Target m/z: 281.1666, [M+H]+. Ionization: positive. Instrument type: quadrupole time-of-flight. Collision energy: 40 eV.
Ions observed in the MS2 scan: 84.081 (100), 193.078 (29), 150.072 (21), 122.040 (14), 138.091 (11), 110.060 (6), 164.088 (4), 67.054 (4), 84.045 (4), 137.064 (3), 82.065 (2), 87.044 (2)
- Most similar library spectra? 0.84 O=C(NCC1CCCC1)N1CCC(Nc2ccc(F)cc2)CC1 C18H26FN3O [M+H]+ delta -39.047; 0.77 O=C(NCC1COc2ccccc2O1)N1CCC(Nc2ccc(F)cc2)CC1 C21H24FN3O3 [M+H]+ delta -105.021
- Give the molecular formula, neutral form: C15H21FN2O2
- Major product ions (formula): 193.078 C10H10FN2O+; 150.072 C9H9FN+; 84.081 C5H10N+
- Any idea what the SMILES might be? COCCC(=O)N1CCC(Nc2ccccc2F)CC1
